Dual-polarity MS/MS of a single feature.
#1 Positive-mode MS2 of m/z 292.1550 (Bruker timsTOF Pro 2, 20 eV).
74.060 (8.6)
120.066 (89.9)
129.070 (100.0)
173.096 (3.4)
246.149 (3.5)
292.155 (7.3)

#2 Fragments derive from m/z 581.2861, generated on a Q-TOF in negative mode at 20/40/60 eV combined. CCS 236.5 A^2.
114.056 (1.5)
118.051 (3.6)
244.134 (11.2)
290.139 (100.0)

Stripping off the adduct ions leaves 291.1477 from 292.1550 as [M+H]+, 291.1467 from 581.2861 as [2M-H]-.
formula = C16H21NO4
fragments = from the [M+H]+ precursor, 246.149 C15H20NO2+; 173.096 C12H13O+; 129.070 C10H9+; 120.066 C4H10NO3+; 74.060 C3H8NO+
name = 2-hydroxy-2-methyl-3-[2-(1,2,3,4-tetrahydronaphthalen-2-yl)acetamido]propanoic acid
smiles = CC(O)(CNC(=O)CC1CCc2ccccc2C1)C(=O)O
